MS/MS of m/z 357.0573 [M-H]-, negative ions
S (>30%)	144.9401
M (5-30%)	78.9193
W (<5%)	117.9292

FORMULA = C13H19BrN4O3
GROUPS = amide, lactam, alcohol, pyrazole, aryl bromide
SMILES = O=C(CN1CCCCC(O)C1=O)NCCn1cc(Br)cn1
INSTRUMENT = Bruker timsTOF Pro 2
COLLISION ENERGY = 60 eV
CCS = 175.7
